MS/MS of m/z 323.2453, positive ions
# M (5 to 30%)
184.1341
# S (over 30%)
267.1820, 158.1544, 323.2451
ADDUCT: [M+H]+
NEUTRAL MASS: 322.2369
FORMULA: C17H30N4O2
FRAGMENTS: 267.1820 C13H23N4O2+, 184.1341 C10H18NO2+, 158.1544 C9H20NO+
NEUTRAL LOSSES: C4H8 (butene) to 267.1820
GROUPS: urea, pyrazole
SMILES: C(C)(C)(C)n1cc(NC(=O)N(CCC)CC2CCCCO2)cn1
INSTRUMENT: Bruker timsTOF Pro 2
COLLISION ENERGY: 20 eV
CCS: 188.4
